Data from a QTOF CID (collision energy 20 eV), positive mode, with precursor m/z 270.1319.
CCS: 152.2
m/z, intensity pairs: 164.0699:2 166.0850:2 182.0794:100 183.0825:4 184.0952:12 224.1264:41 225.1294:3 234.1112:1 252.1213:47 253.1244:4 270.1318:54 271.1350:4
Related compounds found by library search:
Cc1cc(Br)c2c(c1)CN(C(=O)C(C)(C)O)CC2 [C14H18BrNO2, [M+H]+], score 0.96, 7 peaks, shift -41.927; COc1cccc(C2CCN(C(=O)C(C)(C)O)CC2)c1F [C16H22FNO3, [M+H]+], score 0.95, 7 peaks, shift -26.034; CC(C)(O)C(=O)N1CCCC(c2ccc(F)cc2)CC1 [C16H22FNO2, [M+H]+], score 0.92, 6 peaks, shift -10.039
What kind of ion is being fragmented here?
[M+H]+
Candidate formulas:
C7H20N5O4P (-2.5 ppm), C11H18F3NO3 (+2.8 ppm), C9H23N3O2S2 (+5.4 ppm), C8H19N3O7 (+8.6 ppm); 14 CHNOPSFCl formulas within 10 ppm
Top-ranked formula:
C11H18F3NO3
For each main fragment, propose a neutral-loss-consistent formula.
252.1213 C11H17F3NO2+, 224.1264 C10H17F3NO+, 184.0952 C7H13F3NO+, 182.0794 C7H11F3NO+
What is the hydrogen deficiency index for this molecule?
2
Q: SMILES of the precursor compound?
CC(C)(O)C(=O)N1CCCC(O)(C(F)(F)F)CC1
